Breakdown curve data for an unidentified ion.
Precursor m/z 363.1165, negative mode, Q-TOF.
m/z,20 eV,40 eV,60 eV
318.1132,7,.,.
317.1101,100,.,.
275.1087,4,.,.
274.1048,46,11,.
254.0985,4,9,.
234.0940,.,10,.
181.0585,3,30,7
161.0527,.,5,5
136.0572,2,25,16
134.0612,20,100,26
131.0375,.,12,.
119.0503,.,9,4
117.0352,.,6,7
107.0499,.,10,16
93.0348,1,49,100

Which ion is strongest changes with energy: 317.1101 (C17H15F2N2O2-) at the low end, 93.0348 (C6H5O-) at the high end.
Adduct	[M+HCOO]-
Fragments	317.1101 C17H15F2N2O2-; 274.1048 C16H14F2NO-; 181.0585 C9H7F2N2-; 136.0572 C8H7FN-; 134.0612 C8H8NO-; 131.0375 C8H5NO-; 107.0499 C7H7O-; 93.0348 C6H5O-
Formula	C17H16F2N2O2
Smiles	O=C(NCc1ccc(C(F)F)cc1)NC1COc2ccccc21
